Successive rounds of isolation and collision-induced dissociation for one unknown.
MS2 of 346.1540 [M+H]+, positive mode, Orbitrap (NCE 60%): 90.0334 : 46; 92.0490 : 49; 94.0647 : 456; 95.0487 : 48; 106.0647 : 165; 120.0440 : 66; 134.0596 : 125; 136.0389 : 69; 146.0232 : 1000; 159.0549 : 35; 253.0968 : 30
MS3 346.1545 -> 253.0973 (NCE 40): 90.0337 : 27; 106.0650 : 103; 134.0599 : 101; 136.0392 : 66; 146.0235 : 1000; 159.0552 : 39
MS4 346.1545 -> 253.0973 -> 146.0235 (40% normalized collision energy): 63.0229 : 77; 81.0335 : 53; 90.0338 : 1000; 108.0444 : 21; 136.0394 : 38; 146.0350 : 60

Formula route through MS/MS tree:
C21H20N3O2+ -(C6H7N)-> C15H13N2O2+ -(C7H9N)-> C8H4NO2+
Formula	C21H19N3O2
Name	3-[(anilinocarbonyl)amino]-N-methyl-N-phenylbenzamide
Smiles	CN(C(=O)c1cccc(NC(=O)Nc2ccccc2)c1)c1ccccc1
